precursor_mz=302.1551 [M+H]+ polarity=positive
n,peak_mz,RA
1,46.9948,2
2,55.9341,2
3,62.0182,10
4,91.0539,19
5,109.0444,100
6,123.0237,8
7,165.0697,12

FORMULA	C18H20FNO2
DIAGNOSTIC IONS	109.0444 = fluorobenzyl, 91.0539 = benzyl/tropylium
SMILES	c1ccc(COc2c(CNC3CC3)cccc2OC)c(F)c1
INSTRUMENT	Orbitrap ID-X
COLLISION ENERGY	60% (normalized)
